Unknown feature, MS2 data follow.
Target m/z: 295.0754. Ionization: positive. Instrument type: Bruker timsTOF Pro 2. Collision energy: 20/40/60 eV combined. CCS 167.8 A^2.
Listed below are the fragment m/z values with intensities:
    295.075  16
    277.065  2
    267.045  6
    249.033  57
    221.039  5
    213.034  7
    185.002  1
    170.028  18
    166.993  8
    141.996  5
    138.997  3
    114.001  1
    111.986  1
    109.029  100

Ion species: [M+H]+. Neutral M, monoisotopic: 294.0674. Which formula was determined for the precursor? C13H15N2O4S+. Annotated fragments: 249.033 C11H9N2O3S+; 213.034 C8H9N2O3S+; 170.028 C7H8NO2S+; 166.993 C6H3N2O2S+; 109.029 C6H5O2+. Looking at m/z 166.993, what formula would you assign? C6H3N2O2S+. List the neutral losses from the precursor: C2H6O (ethanol) to 249.033. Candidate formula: C13H14N2O4S. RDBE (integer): 8. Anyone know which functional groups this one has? ester, amide, furan, thiazole. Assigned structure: CCOC(=O)c1csc(CNC(=O)c2ccc(C)o2)n1.
